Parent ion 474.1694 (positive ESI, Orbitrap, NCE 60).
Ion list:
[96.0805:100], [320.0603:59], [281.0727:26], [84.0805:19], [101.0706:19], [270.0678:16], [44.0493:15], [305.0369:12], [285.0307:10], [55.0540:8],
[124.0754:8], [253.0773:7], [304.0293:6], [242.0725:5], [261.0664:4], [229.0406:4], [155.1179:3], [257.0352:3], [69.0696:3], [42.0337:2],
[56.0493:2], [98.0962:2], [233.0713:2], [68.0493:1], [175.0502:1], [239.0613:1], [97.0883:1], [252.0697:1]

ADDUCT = [M+H]+
FORMULA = C23H25ClFN5O3
NAME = Sapitinib
SMILES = CNC(=O)CN1CCC(Oc2cc3c(Nc4cccc(Cl)c4F)ncnc3cc2OC)CC1
